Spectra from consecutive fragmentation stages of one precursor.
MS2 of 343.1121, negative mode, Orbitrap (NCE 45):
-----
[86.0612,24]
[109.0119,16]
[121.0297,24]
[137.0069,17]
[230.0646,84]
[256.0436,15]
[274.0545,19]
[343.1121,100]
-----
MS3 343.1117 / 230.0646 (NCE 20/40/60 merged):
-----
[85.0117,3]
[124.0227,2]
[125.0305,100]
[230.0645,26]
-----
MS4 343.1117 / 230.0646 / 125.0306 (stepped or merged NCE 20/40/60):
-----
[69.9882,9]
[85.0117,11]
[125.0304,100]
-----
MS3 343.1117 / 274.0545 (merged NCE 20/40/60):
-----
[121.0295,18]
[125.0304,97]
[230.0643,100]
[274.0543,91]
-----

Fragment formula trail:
C18H19N2O3S-, minus C5H7NO2 gives C13H12NOS-, minus C7H5O gives C6H7NS-
adduct	[M-H]-
formula	C18H20N2O3S
smiles	Cc1sc(NC(=O)c2ccccc2)c(C(=O)N2CCOCC2)c1C
